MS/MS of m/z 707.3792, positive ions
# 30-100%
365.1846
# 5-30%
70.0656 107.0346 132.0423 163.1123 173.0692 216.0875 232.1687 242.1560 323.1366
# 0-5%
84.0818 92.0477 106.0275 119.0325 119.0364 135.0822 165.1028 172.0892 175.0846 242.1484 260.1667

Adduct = [2M+Na]+
Formula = C20H26N2O3
Rdbe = 9
Smiles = Cc1ccc(C(C)C)c(OCC(=O)N2CCCC2c2cc(C)on2)c1
Instrument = Bruker timsTOF Pro 2
Collision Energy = 60 eV
Ccs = 263.6
